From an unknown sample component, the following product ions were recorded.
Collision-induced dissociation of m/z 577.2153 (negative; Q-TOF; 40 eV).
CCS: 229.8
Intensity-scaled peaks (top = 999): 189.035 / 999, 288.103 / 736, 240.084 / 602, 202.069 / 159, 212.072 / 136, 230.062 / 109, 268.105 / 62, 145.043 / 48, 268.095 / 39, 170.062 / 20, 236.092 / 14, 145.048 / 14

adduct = [2M-H]-
formula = C16H16FNO3
smiles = O=C(c1ccc(F)c2ccccc12)N1CC(O)CC1CO
name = (3S,5S)-1-(4-fluoronaphthalene-1-carbonyl)-5-(hydroxymethyl)pyrrolidin-3-ol
